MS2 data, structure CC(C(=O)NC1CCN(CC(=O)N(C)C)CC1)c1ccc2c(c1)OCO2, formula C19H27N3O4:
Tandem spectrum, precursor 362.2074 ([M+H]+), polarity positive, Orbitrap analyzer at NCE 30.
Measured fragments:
<mz>70.065 96.080 113.107 149.059 169.133 246.112 289.155 362.208</mz>
<int>45 13 30 16 18 40 100 34</int>
<assignment>"C4H8N+" "C6H10N+" "C6H13N2+" "C9H9O2+" "C9H17N2O+" "C14H16NO3+" "C16H21N2O3+" ""</assignment>
